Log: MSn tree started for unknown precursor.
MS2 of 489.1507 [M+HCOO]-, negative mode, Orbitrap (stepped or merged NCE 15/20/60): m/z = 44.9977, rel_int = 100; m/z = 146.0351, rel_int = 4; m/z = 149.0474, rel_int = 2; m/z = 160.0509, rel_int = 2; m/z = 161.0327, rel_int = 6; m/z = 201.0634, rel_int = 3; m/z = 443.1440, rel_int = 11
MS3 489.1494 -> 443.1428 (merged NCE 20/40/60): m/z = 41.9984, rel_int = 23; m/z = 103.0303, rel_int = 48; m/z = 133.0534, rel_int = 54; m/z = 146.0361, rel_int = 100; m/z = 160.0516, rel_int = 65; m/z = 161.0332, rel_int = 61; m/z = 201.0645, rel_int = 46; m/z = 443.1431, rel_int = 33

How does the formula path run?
C22H20F3N6O4- -(CH2O2)-> C21H18F3N6O2-
FORMULA	C21H19F3N6O2
SMILES	O=C(Cn1cnc2ncccc2c1=O)N1CC2CN(c3ccc(C(F)(F)F)cn3)CC2C1
